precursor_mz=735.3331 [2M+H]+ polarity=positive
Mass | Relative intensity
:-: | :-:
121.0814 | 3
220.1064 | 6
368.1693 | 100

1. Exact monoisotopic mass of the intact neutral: 367.1620
2. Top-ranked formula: C17H20F3N5O
3. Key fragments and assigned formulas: 368.1693 C17H21F3N5O+
4. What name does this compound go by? 5-{3-[5-(trifluoromethyl)-1H-pyrazol-3-yl]piperidine-1-carbonyl}-4,5,6,7-tetrahydro-1H-indazole
5. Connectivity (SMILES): O=C(C1CCc2[nH]ncc2C1)N1CCCC(c2cc(C(F)(F)F)[nH]n2)C1
6. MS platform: Bruker timsTOF Pro 2
7. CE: 40 eV
8. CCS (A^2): 255.7
